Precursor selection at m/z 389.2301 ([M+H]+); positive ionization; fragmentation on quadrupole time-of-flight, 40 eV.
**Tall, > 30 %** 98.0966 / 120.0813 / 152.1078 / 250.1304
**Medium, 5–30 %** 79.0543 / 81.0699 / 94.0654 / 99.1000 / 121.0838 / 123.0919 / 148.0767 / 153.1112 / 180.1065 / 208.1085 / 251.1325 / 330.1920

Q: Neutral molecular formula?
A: C19H28N6O3
Q: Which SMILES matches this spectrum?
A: n1nc2c(n1CCOC)CC(c1nc(C3(NC(C)=O)CCCCC3)no1)CC2
